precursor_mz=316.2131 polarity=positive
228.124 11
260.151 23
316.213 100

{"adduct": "[M+H]+", "formula": "C17H25N5O", "fragments": "260.151 C13H18N5O+; 228.124 C12H14N5+", "smiles": "COC1CCN(c2nnc(-c3ccccn3)n2CC(C)C)CC1", "instrument": "Orbitrap ID-X", "collision_energy": "NCE 20%"}
